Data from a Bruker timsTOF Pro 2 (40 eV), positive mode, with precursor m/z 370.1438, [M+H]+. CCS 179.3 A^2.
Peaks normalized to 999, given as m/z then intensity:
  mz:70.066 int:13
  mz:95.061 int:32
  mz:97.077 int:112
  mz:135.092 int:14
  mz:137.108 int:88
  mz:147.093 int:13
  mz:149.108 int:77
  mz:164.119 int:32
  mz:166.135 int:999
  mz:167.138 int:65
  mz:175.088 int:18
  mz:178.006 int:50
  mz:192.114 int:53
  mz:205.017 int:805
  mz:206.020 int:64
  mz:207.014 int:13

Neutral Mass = 369.1356
Precursor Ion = C19H21ClN5O+
Fragments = 205.017 C10H6ClN2O+; 166.135 C9H16N3+; 137.108 C8H13N2+; 97.077 C5H9N2+; 95.061 C5H7N2+
Formula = C19H20ClN5O
Rdbe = 12
Groups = amide, benzene ring, piperidine, pyrazole, aryl chloride
Smiles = Cc1cc(C2CCCN(C(=O)c3c[nH]nc3-c3cccc(Cl)c3)C2)[nH]n1
Name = 1-[3-(3-chlorophenyl)-1H-pyrazole-4-carbonyl]-3-(3-methyl-1H-pyrazol-5-yl)piperidine
